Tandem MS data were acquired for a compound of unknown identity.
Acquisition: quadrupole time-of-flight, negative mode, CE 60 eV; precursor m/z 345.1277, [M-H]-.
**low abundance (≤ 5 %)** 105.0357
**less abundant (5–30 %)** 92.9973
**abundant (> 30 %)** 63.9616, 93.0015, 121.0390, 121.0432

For [M-H]- the neutral molecule weighs 345.1277 + 1.0073 = 346.1350.
Filtering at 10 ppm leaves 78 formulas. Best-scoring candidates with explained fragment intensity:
C18H22N2O3S -0.4 ppm, 100%
C12H23N6O2PS +2.6 ppm, 100%
C15H23FN2O4S -3.7 ppm, 100%
C11H19FN8O2S +4.1 ppm, 100%
Tie-break: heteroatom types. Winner C18H22N2O3S (-0.4 ppm, RDBE 9); runner-up C12H23N6O2PS needs more element kinds.
Consistent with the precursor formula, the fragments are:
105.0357 C7H5O-, loss of C11H16N2O2S
93.0015 C2H5O2S-, loss of C16H16N2O
63.9616 O2S-, loss of C18H21N2O
Q: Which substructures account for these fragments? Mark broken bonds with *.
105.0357 *c1ccc(*)c(OC)c1
93.0015 *S(=O)(=O)CC
Verdict: CCS(=O)(=O)Nc1ccc(NC2CCc3ccccc32)cc1OC (formula C18H22N2O3S).
